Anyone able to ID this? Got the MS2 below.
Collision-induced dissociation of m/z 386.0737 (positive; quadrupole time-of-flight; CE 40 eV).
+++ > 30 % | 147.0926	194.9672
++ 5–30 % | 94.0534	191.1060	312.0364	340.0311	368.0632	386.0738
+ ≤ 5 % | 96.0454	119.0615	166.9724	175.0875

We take [M+H]+, so the intact neutral weighs 386.0737 - 1.0073 = 385.0664 Da.
Taking C19H16ClN3O2S from the 177 candidates at 10 ppm (+3.2 ppm error, RDBE 13).
Can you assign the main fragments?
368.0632 C19H15ClN3OS+, loss of water (H2O)
340.0311 C17H11ClN3OS+, loss of C2H6O
312.0364 C16H11ClN3S+, loss of C3H6O2
194.9672 C9H4ClOS+, loss of C10H13N3O
175.0875 C10H11N2O+, loss of C9H6ClNOS
147.0926 C9H11N2+, loss of C10H6ClNO2S
94.0534 C5H6N2+, loss of C14H11ClNO2S
Bond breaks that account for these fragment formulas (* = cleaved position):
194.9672 *C(=O)c1sc2ccccc2c1Cl
175.0875 *C1CCCN(c2cccnc2)C1=O
94.0534 *N(*)c1cccnc1
Spectrum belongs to 3-chloro-N-[2-oxo-1-(pyridin-3-yl)piperidin-3-yl]-1-benzothiophene-2-carboxamide (C19H16ClN3O2S); structure given as O=C(NC1CCCN(c2cccnc2)C1=O)c1sc2ccccc2c1Cl.
